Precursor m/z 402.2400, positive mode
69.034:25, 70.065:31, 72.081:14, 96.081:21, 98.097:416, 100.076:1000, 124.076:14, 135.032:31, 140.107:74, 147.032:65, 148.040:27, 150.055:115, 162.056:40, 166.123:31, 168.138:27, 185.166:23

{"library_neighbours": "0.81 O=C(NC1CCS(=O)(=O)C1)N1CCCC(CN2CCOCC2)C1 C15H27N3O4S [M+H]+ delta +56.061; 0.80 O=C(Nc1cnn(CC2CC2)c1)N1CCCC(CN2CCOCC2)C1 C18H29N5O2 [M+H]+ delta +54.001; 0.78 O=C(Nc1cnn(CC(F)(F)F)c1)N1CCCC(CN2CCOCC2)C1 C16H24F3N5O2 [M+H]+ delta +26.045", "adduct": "[M+H]+", "neutral_mass": "401.2315", "formula": "C22H31N3O4", "precursor_ion": "C22H32N3O4+", "diagnostic_ions": "100.076 = methylene-morpholinium", "smiles": "COc1cc(C#N)ccc1OCCCC(=O)N1CCCC(CN2CCOCC2)C1", "instrument": "Bruker timsTOF Pro 2", "collision_energy": "60 eV", "ccs": "192.7"}
